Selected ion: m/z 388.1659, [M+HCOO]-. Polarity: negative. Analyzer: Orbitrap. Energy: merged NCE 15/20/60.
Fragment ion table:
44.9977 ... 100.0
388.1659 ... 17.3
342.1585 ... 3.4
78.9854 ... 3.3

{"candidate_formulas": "C14H25N5O3S (-0.3 ppm), C13H27ClFN3O4 (+0.8 ppm), C22H21N3O (-2.2 ppm), C9H20F3N9O2 (-4.4 ppm), C15H26N3O4P (+4.7 ppm); 21 CHNOPSFCl formulas within 5 ppm", "formula": "C14H25N5O3S", "fragments": "78.9854 CH3O2S-", "rdbe": "5"}
